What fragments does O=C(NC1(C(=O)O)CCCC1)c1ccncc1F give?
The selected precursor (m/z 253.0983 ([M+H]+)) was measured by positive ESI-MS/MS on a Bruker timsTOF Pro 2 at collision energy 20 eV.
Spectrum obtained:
253.0988 <100>; 207.0938 <75>; 209.1091 <6>; 141.0462 <4>; 159.0922 <4>; 98.0402 <4>; 187.0871 <4>; 161.1081 <3>
